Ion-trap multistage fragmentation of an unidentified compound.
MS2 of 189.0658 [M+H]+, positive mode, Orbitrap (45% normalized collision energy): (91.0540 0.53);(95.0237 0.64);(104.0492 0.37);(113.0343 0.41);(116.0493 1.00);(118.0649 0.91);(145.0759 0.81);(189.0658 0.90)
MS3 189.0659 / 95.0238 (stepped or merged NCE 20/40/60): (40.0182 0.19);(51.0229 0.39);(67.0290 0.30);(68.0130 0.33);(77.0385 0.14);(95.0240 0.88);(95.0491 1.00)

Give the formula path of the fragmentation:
C10H9N2O2+, minus C6H6O gives C4H3N2O+
- MolecularFormula: C10H8N2O2
- Please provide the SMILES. O=C(O)c1cncn1-c1ccccc1
